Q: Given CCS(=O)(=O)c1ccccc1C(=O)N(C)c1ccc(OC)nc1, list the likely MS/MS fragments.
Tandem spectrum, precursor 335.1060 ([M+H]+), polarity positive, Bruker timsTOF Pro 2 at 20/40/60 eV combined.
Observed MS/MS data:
<peak_mz>76.0309 97.0111 104.0261 105.0357 113.0061 121.0327 137.0716 168.9962 170.9932 197.0279 199.0244 335.1066</peak_mz>
<rel_int>0.04 0.07 0.15 0.05 0.04 0.06 0.08 1.00 0.06 0.91 0.05 0.17</rel_int>
<label>"C6H4+" "C5H5S+" "C7H4O+" "" "C5H5OS+" "" "C7H9N2O+" "C7H5O3S+" "" "C9H9O3S+" "" "C16H19N2O4S+"</label>
CCS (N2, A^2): 174.8
